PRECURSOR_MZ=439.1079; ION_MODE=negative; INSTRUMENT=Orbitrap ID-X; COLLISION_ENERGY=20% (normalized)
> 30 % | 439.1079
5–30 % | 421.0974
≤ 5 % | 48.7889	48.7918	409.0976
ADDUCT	[M-H]-
NEUTRAL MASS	440.1164
CANDIDATE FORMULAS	C17H25FO10S (-0.2 ppm), C26H20ClF3O (-0.7 ppm), C16H19Cl2FN10 (-0.8 ppm), C21H18ClFN6O2 (-2.7 ppm), C14H23ClF5N4O2P (-3.5 ppm); 147 CHNOPSFCl formulas within 5 ppm
FORMULA	C21H18ClFN6O2
FRAGMENTS	421.0974 C21H15ClFN6O-, 409.0976 C20H15ClFN6O-
NEUTRAL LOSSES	H2O (water) to 421.0974, CH2O (formaldehyde) to 409.0976
CLASS	Pyrimidines and pyrimidine derivatives
SMILES	n1ccc(Nc2nccc(-c3ccn(C(CO)c4ccc(Cl)c(F)c4)c(=O)c3)n2)n1C
NAME	Ravoxertinib
